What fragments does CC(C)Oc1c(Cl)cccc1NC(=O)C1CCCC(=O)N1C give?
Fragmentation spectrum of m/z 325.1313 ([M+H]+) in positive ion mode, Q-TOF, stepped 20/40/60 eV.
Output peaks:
112.076	100	C6H10NO+
283.085	28	C13H16ClN2O3+
84.081	15	C5H10N+
325.131	2	C16H22ClN2O3+
